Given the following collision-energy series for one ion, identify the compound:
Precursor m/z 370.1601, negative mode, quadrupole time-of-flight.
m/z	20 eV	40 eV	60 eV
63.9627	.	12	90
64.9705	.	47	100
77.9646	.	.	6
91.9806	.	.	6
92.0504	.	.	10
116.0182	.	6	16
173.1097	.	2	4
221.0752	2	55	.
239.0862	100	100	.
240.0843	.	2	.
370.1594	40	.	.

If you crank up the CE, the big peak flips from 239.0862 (C11H15N2O2S-) to 64.9705 (HO2S-).
ADDUCT	[M-H]-
FRAGMENTS	239.0862 C11H15N2O2S-; 221.0752 C11H13N2OS-; 116.0182 C4H6NOS-; 64.9705 HO2S-; 63.9627 O2S-
FORMULA	C20H25N3O2S
SMILES	O=S(=O)(NCC1CCN(c2ccccc2)C1)N1CCc2ccccc2C1
